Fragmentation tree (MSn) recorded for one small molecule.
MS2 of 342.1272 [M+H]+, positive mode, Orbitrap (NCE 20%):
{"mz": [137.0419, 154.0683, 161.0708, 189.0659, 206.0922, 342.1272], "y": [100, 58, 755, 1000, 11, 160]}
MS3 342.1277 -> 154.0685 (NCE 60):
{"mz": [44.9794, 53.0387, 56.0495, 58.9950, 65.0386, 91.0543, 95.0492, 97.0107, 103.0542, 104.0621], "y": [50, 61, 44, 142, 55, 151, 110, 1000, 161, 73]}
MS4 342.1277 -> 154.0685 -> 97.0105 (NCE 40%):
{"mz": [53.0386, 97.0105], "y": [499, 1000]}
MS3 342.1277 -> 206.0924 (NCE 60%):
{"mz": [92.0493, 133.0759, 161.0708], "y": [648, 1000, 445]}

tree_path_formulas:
C18H20N3O2S+ -(C10H8N2O2)-> C8H12NS+ -(C3H7N)-> C5H5S+
C18H20N3O2S+ -(C8H8S)-> C10H12N3O2+
1. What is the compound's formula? C18H19N3O2S
2. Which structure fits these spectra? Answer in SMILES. Cn1c(=O)n(CC(=O)N2CCCC2c2ccsc2)c2ccccc21
